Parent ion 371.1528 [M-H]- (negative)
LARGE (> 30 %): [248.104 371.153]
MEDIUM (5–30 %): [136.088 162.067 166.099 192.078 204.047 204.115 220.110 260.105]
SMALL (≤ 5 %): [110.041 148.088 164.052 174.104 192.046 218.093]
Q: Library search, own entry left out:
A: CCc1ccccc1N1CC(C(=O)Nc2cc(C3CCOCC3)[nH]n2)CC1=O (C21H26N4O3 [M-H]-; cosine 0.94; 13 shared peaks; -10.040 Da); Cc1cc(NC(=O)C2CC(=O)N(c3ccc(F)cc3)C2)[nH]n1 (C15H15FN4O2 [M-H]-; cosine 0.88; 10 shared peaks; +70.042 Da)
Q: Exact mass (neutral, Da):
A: 372.1598
Q: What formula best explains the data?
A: C19H21FN4O3
Q: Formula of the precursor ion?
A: C19H20FN4O3-
Q: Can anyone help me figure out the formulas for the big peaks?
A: 248.104 C12H14N3O3-; 220.110 C11H14N3O2-; 204.115 C11H14N3O-; 204.047 C11H7FNO2-; 192.078 C9H10N3O2-; 166.099 C8H12N3O-; 162.067 C8H8N3O-; 136.088 C7H10N3-
Q: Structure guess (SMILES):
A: O=C(Nc1cc(C2CCOCC2)[nH]n1)C1CC(=O)N(c2ccc(F)cc2)C1
Q: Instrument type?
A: Bruker timsTOF Pro 2
Q: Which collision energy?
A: stepped 20/40/60 eV
Q: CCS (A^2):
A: 199.5
